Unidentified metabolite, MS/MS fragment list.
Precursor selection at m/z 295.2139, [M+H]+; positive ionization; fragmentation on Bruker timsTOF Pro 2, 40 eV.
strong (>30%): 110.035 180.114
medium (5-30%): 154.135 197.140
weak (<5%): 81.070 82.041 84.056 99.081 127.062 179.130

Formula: C15H26N4O2
Smiles: CC(C)CCn1ccc(NC(=O)NC2(C)CCOCC2)n1
